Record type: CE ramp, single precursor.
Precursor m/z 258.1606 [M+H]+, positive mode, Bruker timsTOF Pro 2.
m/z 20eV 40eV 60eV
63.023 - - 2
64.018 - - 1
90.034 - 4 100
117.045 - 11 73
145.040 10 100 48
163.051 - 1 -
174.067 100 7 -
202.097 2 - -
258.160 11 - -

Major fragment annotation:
174.067 C9H8N3O+; 145.040 C8H5N2O+; 117.045 C7H5N2+
Candidate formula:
C15H19N3O
Connectivity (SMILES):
CC1(C)CN(C(=O)c2nc3ccccc3[nH]2)C1(C)C
